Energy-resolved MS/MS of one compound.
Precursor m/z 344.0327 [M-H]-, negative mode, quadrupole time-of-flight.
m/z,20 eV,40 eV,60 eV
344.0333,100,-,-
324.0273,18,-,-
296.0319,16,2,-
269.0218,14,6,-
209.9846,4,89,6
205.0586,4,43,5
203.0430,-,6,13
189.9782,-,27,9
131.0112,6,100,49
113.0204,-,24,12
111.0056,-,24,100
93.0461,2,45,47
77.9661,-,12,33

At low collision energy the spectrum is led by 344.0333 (C13H9F3N3O3S-); at high energy, 111.0056 (C6HF2-) takes over.
FORMULA	C13H10F3N3O3S
SMILES	O=C(CNS(=O)(=O)c1cc(F)c(F)cc1F)Nc1cccnc1
NAME	N-(pyridin-3-yl)-2-(2,4,5-trifluorobenzenesulfonamido)acetamide
